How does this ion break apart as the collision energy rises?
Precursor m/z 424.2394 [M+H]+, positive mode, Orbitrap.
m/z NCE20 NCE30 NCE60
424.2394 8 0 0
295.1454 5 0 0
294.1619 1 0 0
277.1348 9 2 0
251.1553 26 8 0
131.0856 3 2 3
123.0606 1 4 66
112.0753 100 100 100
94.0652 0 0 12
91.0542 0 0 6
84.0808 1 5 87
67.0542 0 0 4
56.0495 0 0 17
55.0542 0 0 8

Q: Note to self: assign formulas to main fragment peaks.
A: 251.1553 C14H20FN2O+; 123.0606 C8H8F+; 112.0753 C6H10NO+; 94.0652 C6H8N+; 84.0808 C5H10N+; 56.0495 C3H6N+
Q: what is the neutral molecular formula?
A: C25H30FN3O2
Q: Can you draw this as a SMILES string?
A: C(=O)(NC1CC(c2ccccc2)C1)N1CCC(C(=O)NCc2ccc(C)c(F)c2)CC1
